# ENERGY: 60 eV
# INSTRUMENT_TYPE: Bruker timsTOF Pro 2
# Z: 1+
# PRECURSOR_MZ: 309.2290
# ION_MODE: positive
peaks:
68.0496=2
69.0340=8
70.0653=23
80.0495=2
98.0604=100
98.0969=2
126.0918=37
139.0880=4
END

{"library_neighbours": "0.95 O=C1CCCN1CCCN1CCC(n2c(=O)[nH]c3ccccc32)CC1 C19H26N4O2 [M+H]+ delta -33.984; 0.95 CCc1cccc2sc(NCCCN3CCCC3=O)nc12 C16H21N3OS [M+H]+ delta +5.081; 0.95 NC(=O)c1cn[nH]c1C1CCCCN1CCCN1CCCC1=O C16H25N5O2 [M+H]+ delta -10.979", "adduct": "[M+H]+", "candidate_formulas": "C16H28N4O2 (+1.6 ppm), C11H29ClN8 (+4.4 ppm), C15H32O6 (+6.0 ppm), C9H25FN10O (+6.6 ppm), C14H27F3N4 (+9.5 ppm); 10 CHNOPSFCl formulas within 10 ppm", "formula": "C16H28N4O2", "fragments": "139.0880 C7H11N2O+, 126.0918 C7H12NO+, 98.0604 C5H8NO+, 70.0653 C4H8N+, 69.0340 C4H5O+", "diagnostic_ions": "70.0653 = pyrrolinium (proline/pyrrolidine immonium)", "name": "1-methyl-3-{1-[3-(2-oxopyrrolidin-1-yl)propyl]piperidin-4-yl}imidazolidin-2-one", "smiles": "CN1CCN(C2CCN(CCCN3CCCC3=O)CC2)C1=O"}
